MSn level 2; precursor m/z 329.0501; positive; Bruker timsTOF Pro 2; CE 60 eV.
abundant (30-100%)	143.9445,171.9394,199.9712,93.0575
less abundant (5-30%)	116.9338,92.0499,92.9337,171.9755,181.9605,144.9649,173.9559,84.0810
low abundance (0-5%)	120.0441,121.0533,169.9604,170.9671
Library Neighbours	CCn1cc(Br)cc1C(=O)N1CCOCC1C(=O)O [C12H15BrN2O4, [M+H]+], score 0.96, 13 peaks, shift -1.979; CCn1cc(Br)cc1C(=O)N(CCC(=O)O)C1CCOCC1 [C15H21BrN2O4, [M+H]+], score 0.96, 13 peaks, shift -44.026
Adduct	[M+H]+
Neutral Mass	328.0423
Formula	C13H17BrN2O3
Fragments	199.9712 C7H7BrNO+, 171.9394 C5H3BrNO+, 143.9445 C4H3BrN+, 93.0575 C6H7N+, 92.0499 C6H6N+
Diagnostic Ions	84.0810 = tetrahydropyridinium (piperidine type)
Smiles	CCn1cc(Br)cc1C(=O)N1CCCC(C(=O)O)C1
